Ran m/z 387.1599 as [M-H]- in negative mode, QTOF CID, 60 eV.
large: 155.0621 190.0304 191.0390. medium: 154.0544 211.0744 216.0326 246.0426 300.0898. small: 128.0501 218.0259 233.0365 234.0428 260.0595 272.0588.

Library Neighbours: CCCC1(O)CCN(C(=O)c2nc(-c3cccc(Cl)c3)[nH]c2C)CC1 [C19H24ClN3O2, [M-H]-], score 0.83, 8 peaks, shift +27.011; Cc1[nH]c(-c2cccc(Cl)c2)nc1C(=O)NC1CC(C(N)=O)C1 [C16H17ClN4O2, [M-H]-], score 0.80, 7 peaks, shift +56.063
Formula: C20H25ClN4O2
Fragments: 300.0898 C16H15ClN3O-; 191.0390 C10H8ClN2-; 155.0621 C10H7N2-
Groups: amide; benzene ring; piperidine; imidazole; aryl chloride
Smiles: CCNC(=O)CC1CCCCN1C(=O)c1nc(-c2cccc(Cl)c2)[nH]c1C
